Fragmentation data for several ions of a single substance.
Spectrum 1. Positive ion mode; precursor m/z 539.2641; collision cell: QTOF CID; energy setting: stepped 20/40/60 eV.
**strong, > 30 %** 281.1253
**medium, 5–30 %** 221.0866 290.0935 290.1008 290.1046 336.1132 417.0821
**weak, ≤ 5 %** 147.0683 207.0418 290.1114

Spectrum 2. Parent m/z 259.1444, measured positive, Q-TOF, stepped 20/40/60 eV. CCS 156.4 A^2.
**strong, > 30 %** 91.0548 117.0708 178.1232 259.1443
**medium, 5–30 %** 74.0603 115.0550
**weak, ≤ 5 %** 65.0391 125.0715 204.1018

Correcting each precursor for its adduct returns 258.1374 from 539.2641 as [2M+Na]+; 258.1371 from 259.1444 as [M+H]+.
Formula: C15H18N2O2
Fragments: from the [M+H]+ precursor, 178.1232 C11H16NO+, 117.0708 C9H9+, 115.0550 C9H7+, 91.0548 C7H7+, 74.0603 C3H8NO+
Smiles: C#CCNC(=O)N1CCOC(Cc2ccccc2)C1
